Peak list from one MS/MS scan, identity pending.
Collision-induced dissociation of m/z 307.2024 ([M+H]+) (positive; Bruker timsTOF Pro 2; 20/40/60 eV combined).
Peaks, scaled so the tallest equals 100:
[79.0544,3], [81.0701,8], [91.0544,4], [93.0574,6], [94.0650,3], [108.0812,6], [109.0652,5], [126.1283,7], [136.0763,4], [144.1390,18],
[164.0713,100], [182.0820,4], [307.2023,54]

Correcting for [M+H]+, the parent compound comes out at 307.2024 - 1.0073 = 306.1951 Da.
10 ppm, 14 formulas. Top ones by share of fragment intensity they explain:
C10H26N8OS +0.3 ppm, 32%
C17H26N2O3 +2.6 ppm, 98%
C10H23FN8O2 +7.6 ppm, 33%
C12H24F2N6O -9.3 ppm, 33%
Fragment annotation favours C17H26N2O3, with a +2.6 ppm error and RDBE of 6.
Annotated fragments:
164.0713 C9H10NO2+, loss of C8H17NO
144.1390 C8H18NO+, loss of C9H9NO2
126.1283 C8H16N+, loss of C9H11NO3
109.0652 C7H9O+, loss of C10H18N2O2
108.0812 C7H10N+, loss of C10H17NO3
93.0574 C6H7N+, loss of C11H20NO3
81.0701 C6H9+, loss of C11H18N2O3
Structure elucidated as c1(C(=O)N2CCC(CO)(CCC)C2)cc(C)c(CC)nc1O; its formula is C17H26N2O3.
The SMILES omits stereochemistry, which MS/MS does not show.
